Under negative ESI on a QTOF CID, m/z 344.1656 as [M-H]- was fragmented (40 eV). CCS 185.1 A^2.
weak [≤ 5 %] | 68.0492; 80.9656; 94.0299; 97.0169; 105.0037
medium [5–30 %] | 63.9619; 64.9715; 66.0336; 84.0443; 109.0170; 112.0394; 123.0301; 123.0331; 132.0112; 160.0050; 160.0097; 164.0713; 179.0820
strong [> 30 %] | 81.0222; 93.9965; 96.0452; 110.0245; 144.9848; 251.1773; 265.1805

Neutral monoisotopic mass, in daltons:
345.1722
What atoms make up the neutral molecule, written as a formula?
C15H27N3O4S
Elemental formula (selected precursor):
C15H26N3O4S-
Proposed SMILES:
CCN(CC)C(CNC(=O)c1ccc(S(=O)(=O)NC)o1)C(C)C
Identify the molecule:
N-[2-(diethylamino)-3-methylbutyl]-5-(methylsulfamoyl)furan-2-carboxamide
